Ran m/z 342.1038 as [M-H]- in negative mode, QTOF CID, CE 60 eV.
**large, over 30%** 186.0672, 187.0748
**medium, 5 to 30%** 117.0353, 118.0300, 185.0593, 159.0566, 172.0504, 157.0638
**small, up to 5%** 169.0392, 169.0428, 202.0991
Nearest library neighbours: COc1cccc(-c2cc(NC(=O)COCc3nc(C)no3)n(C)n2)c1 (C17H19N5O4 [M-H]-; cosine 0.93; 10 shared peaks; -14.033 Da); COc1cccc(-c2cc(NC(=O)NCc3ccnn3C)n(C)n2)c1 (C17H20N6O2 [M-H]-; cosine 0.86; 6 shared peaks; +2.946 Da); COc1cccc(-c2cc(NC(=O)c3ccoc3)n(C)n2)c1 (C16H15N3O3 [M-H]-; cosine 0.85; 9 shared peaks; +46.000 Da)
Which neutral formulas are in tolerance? C16H17N5O2S (+2.3 ppm), C15H19ClF5N (-4.5 ppm), C15H16F3N3O3 (-9.6 ppm); 72 CHNOPSFCl formulas within 10 ppm
Determine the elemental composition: C16H17N5O2S
Which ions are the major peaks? 186.0672 C10H8N3O-
Unsaturation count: 11
Molecular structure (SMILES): COc1cccc(-c2cc(NC(=O)NCc3nccs3)n(C)n2)c1
